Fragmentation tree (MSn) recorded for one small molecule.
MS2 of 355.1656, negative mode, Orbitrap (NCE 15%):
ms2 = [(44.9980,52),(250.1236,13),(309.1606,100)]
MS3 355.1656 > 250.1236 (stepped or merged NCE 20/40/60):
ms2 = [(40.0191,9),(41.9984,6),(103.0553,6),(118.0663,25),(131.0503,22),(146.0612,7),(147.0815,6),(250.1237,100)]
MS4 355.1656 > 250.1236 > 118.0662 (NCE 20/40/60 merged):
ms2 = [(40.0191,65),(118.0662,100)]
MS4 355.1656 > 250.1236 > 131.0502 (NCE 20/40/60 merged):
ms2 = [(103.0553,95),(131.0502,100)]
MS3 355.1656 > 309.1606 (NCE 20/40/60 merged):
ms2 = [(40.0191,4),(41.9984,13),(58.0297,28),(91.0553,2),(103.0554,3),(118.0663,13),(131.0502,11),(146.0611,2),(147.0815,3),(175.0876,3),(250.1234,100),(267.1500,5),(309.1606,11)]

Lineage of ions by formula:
C20H23N2O4- -(C3H7NO3)-> C17H16NO- -(C9H8O)-> C8H8N-
C20H23N2O4- -(C3H7NO3)-> C17H16NO- -(C8H9N)-> C9H7O-
C20H23N2O4- -(CH2O2)-> C19H21N2O2-
- Ion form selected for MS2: [M+HCOO]-
- Anyone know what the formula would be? C19H22N2O2
- In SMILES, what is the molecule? C(C)(NC(=O)C(Cc1ccccc1)NC(C)=O)c1ccccc1
